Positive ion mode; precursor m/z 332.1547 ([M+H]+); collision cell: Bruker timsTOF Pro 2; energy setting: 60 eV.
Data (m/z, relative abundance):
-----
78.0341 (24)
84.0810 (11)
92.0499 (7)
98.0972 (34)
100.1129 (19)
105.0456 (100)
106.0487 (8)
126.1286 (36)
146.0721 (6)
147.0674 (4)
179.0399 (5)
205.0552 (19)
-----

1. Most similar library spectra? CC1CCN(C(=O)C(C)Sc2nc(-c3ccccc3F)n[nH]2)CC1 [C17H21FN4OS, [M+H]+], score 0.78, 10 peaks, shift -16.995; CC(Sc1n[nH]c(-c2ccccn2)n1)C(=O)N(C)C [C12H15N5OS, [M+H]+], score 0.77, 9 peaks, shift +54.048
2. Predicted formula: C16H21N5OS
3. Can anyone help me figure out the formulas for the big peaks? 205.0552 C9H9N4S+, 126.1286 C8H16N+, 100.1129 C6H14N+, 98.0972 C6H12N+, 78.0341 C5H4N+
4. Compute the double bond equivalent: 9
5. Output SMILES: CC1CCN(C(=O)C(C)Sc2n[nH]c(-c3ccccn3)n2)CC1
